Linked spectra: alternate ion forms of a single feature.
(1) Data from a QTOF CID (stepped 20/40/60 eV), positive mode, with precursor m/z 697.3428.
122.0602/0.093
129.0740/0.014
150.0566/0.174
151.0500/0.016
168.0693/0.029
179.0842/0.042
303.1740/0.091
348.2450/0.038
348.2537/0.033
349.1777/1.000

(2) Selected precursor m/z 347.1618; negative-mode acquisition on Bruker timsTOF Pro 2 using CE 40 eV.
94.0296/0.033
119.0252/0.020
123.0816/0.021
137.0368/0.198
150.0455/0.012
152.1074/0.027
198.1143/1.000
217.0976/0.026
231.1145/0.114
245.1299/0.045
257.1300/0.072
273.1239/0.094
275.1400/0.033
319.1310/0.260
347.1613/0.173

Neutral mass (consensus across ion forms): 348.1678 from 697.3428 as [2M+H]+; 348.1691 from 347.1618 as [M-H]-
{"formula": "C18H24N2O5", "fragments": "from the [2M+H]+ precursor, 349.1777 C18H25N2O5+, 150.0566 C8H8NO2+, 122.0602 C7H8NO+", "smiles": "CCOc1cccnc1C(=O)N1CCC(C2CCC(C(=O)O)O2)CC1", "name": "(2R,5S)-5-[1-(3-ethoxypyridine-2-carbonyl)piperidin-4-yl]oxolane-2-carboxylic acid"}
